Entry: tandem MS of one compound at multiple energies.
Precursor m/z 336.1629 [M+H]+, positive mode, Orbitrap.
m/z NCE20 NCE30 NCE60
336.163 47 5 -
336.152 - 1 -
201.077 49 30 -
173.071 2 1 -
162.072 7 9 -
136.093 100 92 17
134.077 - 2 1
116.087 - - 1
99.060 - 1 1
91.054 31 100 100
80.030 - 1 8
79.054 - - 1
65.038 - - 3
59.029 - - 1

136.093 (C6H12F2N+) rules the low-energy spectrum, and 91.054 (C7H7+) rules the high-energy one.
For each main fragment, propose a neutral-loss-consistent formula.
201.077 C10H9N4O+; 136.093 C6H12F2N+; 91.054 C7H7+
Give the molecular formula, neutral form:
C16H19F2N5O
Connectivity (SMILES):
O=C(Nc1cn(Cc2ccccc2)nn1)N1CCCCC1C(F)F
